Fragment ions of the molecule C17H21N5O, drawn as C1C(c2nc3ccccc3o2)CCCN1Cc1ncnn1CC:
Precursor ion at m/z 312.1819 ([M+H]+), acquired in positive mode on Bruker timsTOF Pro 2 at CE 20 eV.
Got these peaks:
- mass:312.1824 height:62 id:C17H22N5O+
- mass:215.1188 height:100 id:C13H15N2O+
- mass:193.1459 height:5 id:C10H17N4+
- mass:186.0924 height:7 id:C12H12NO+
Collision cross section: 169.7
